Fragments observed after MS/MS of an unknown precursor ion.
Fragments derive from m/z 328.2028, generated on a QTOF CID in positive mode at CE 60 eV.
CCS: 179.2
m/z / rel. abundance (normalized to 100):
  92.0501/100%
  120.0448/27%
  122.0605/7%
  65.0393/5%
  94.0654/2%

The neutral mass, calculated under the [M+H]+ assumption, is 328.2028 - 1.0073 = 327.1955 Da.
Note: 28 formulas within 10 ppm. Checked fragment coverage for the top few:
C12H25N9S +0.5 ppm, 100%
C19H25N3O2 +2.6 ppm, 100%
C14H26ClN7 +5.2 ppm, 100%
C14H23F2N7 -8.5 ppm, 100%
Explained-intensity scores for C19H25N3O2 and C12H25N9S are indistinguishable; the molecular formula is C19H25N3O2 (+2.6 ppm, RDBE 9).
Observed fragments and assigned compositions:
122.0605 C7H8NO+, loss of C12H18N2O
120.0448 C7H6NO+, loss of C12H20N2O
92.0501 C6H6N+, loss of C13H20N2O2
65.0393 C5H5+, loss of C14H21N3O2
Each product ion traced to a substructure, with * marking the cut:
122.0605 *C(=O)c1cccnc1C
120.0448 *C(=O)c1cccnc1C
92.0501 *c1cccnc1C
The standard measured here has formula C19H25N3O2 and structure Cc1ncccc1C(=O)N1CCC2CN(C(=O)C3CC3)CC2CC1.
